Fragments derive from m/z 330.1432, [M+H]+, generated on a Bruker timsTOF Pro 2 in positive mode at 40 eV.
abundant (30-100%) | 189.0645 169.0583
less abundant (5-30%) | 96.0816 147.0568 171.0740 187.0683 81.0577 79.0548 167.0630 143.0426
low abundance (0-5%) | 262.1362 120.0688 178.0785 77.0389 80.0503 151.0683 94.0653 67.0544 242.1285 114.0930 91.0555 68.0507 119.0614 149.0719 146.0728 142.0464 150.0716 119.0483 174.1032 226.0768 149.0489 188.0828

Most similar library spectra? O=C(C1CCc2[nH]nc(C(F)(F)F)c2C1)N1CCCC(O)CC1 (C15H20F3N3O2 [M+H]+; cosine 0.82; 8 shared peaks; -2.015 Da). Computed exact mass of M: 329.1351. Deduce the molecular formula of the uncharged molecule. C15H18F3N3O2. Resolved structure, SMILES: O=C(C1CCc2[nH]nc(C(F)(F)F)c2C1)N1CC(O)(C2CC2)C1.
